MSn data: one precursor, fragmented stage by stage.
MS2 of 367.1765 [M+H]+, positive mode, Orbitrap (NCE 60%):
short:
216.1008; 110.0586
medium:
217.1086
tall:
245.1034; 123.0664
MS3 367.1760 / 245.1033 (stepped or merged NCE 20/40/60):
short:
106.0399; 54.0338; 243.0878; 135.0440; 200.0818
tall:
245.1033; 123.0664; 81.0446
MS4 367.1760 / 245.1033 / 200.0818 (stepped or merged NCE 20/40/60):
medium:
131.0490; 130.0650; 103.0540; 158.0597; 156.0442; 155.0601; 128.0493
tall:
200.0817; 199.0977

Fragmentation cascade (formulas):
C20H23N4O3+, minus C8H10O gives C12H13N4O2+, minus CH3NO gives C11H10N3O+
{"formula": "C20H22N4O3", "smiles": "COc1ccc(COc2ccc(Cc3cnc(N)nc3N)cc2OC)cc1"}
